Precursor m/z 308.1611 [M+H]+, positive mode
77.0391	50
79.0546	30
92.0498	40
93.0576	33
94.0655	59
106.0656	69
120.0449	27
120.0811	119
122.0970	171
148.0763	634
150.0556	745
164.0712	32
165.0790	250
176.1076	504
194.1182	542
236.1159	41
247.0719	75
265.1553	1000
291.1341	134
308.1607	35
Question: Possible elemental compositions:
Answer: C12H22FN3O5 (-1.7 ppm), C15H21N3O4 (+2.0 ppm), C10H21F4N3O3 (+6.2 ppm); 22 CHNOPSFCl formulas within 10 ppm
Question: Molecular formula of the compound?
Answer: C15H21N3O4
Question: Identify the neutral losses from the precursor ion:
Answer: CHNO (isocyanic acid) to 265.1553
Question: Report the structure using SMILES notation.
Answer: CCN(CC)c1ccc(C(=O)OC(C)C(=O)NC(N)=O)cc1
Question: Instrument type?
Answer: Bruker timsTOF Pro 2
Question: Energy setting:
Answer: 20/40/60 eV combined
Question: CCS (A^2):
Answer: 182.9
